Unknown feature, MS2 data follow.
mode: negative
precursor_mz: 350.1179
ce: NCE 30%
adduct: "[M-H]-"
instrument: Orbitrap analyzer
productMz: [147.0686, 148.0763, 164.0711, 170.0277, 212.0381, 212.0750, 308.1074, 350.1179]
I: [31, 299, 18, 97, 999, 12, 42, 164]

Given [M-H]-, one obtains M = 350.1179 + 1.0073 = 351.1252 Da.
42 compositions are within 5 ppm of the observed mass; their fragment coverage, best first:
C16H21N3O4S -0.3 ppm, 100%
C14H15F2N7O2 -1.0 ppm, 100%
C11H22ClN7O2S +2.1 ppm, 100%
C11H16F3N7O3 -4.3 ppm, 100%
Fragments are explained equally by C16H21N3O4S and C14H15F2N7O2; identified formula C16H21N3O4S (-0.3 ppm, RDBE 8).
Observed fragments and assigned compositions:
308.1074 C14H18N3O3S-, loss of ketene (C2H2O)
212.0381 C9H10NO3S-, loss of C7H10N2O
170.0277 C7H8NO2S-, loss of C9H12N2O2
148.0763 C9H10NO-, loss of C7H10N2O3S
147.0686 C9H9NO-, loss of C7H11N2O3S
Identified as CC(=O)Nc1cc(S(=O)(=O)N2CCN(C3CC3)C(=O)C2)ccc1C (molecular formula C16H21N3O4S).
